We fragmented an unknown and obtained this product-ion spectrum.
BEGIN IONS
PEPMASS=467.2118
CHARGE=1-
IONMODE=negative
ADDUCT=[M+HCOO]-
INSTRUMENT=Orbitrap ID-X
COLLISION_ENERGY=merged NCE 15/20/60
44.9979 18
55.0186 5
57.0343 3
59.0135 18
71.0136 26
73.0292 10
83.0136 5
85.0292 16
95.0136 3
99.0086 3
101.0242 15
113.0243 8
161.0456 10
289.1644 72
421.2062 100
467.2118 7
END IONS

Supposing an [M+HCOO]- ion, M works out to 467.2118 - 44.9982 = 422.2136 Da.
The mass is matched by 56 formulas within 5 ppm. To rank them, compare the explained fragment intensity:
C16H34N6O3S2 +0.5 ppm, 100%
C16H26N10O4 -0.6 ppm, 100%
C23H34O5S +2.1 ppm, 100%
C15H30N6O8 +2.6 ppm, 100%
C19H34O10 -3.8 ppm, 100%
Tie-break: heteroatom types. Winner C19H34O10 (-3.8 ppm, RDBE 3); runner-up C16H26N10O4 needs more element kinds.
Which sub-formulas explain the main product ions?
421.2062 C19H33O10-, loss of formic acid from the adduct (CH2O2)
289.1644 C14H25O6-, loss of C6H10O6
161.0456 C6H9O5-, loss of C14H26O7
101.0242 C4H5O3-, loss of C16H30O9
85.0292 C4H5O2-, loss of C16H30O10
73.0292 C3H5O2-, loss of C17H30O10
71.0136 C3H3O2-, loss of C17H32O10
59.0135 C2H3O2-, loss of C18H32O10; acetate or sugar cross-ring ion
44.9979 CHO2-, loss of C19H34O10
Likely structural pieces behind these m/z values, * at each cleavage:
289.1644 *OCC1OC(OC(C=C)CCCCC)C(O)C(O)C1O
161.0456 *COC1OCC(O)C(O)C1O
101.0242 *CC(O)C(O)C(*)O
73.0292 *CC(O)C(*)O
NP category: Fatty acids > Fatty acyl glycosides
Isolated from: Sedum sarmentosum, Trifolium subterraneum, Trifolium resupinatum, Barleria strigosa and others
What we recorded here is 1-Octen-3-yl primeveroside, with formula C19H34O10 and SMILES C=CC(CCCCC)OC1OC(COC2OCC(O)C(O)C2O)C(O)C(O)C1O.
